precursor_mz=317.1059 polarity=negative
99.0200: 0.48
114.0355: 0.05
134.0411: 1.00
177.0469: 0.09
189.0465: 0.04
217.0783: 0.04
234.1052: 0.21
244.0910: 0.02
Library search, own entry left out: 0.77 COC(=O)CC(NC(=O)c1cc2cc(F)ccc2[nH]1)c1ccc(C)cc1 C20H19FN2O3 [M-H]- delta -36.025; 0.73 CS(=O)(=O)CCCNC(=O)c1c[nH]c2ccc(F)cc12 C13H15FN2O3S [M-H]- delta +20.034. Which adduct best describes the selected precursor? [M-H]-. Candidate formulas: C15H15FN4O3 (+1.1 ppm), C15H23FO2S2 (+2.6 ppm), C12H19ClF4N2O (+3.1 ppm); 60 CHNOPSFCl formulas within 10 ppm. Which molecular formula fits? C15H15FN4O3. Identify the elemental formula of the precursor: C15H14FN4O3-. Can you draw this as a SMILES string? O=C(NCCCN1C(=O)CNC1=O)c1cc2c(F)cccc2[nH]1. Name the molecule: N-[3-(2,5-dioxoimidazolidin-1-yl)propyl]-4-fluoro-1H-indole-2-carboxamide. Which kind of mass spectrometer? Bruker timsTOF Pro 2. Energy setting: 40 eV. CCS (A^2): 169.6.
